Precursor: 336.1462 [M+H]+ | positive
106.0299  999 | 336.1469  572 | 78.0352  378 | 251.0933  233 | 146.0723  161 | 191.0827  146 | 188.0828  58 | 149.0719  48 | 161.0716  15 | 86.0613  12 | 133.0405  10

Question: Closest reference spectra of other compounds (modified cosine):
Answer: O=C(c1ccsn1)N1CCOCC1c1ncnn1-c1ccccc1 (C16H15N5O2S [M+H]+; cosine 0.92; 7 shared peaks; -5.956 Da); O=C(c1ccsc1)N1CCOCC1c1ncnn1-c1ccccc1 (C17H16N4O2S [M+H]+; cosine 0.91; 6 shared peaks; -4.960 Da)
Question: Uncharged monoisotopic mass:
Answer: 335.1382
Question: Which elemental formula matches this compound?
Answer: C18H17N5O2
Question: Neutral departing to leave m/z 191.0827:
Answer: C8H7N3
Question: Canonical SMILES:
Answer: c1(C(=O)N2CCOCC2c2ncnn2-c2ccccc2)cccnc1
Question: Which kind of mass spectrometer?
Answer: Bruker timsTOF Pro 2
Question: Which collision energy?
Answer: stepped 20/40/60 eV
Question: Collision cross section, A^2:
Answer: 176.2
